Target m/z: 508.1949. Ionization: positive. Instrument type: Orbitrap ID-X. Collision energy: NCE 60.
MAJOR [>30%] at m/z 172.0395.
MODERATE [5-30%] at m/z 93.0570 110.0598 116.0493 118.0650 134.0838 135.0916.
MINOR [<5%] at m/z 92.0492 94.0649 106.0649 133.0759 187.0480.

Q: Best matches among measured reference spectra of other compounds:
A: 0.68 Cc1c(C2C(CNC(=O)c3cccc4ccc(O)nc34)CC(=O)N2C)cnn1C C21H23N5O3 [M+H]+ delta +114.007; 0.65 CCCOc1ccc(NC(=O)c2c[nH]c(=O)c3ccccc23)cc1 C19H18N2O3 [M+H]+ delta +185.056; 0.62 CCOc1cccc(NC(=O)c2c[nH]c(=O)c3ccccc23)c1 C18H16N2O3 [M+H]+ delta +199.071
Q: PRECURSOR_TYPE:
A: [M+H]+
Q: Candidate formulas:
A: C27H24F3N5O2 (-1.2 ppm), C18H26F4N9O2P (-1.4 ppm), C24H25N7O6 (+2.0 ppm), C26H30N5O2PS (+3.6 ppm), C17H34FN3O11S (-4.3 ppm); 156 CHNOPSFCl formulas within 5 ppm
Q: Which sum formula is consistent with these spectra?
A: C27H24F3N5O2
Q: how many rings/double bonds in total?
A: 17
Q: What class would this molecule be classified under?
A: Anilides
Q: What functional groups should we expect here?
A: amide, tertiary amine, aniline nitrogen, benzene ring, pyridine, piperazine, furan
Q: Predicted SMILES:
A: O=C(Nc1cc(C(F)(F)F)ccc1N1CCN(Cc2ccccn2)CC1)c1ccc(-c2ccncc2)o1
Q: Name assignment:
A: SPHINX31
